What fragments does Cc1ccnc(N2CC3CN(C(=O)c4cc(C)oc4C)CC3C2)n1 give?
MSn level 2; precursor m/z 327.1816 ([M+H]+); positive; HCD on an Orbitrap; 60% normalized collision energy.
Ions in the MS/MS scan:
5-30% at m/z 43.018 53.038 [C4H5+] 81.033 [C5H5O+].
>30% at m/z 123.044 [C7H7O2+].
